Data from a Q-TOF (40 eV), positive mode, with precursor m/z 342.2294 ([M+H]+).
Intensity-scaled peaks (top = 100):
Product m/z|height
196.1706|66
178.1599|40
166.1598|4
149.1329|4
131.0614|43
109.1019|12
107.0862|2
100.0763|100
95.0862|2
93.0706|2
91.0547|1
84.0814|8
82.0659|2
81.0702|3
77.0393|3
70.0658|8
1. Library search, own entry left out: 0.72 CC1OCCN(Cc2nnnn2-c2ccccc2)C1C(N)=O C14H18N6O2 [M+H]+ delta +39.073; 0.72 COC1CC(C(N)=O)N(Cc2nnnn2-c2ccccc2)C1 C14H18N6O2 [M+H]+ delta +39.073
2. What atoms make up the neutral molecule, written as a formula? C19H27N5O
3. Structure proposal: C1(C2CCCN2Cc2nnnn2-c2ccccc2)CCCCC1(C)O
